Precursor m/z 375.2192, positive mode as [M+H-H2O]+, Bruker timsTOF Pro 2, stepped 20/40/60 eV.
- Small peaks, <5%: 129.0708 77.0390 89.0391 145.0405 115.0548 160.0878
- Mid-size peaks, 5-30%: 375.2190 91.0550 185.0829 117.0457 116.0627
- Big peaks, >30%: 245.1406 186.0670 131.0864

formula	C23H28N4O2
smiles	CC1CCN(c2cc(C(=O)NC3CCN(C(=O)c4ccccc4)CC3)ccn2)C1
